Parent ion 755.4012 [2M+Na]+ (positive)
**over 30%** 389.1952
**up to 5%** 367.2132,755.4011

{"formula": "C21H26N4O2", "precursor_ion": "C42H52N8NaO4+", "fragments": "389.1952 C21H26N4NaO2+", "instrument": "Bruker timsTOF Pro 2", "collision_energy": "stepped 20/40/60 eV", "ccs": "271.5"}
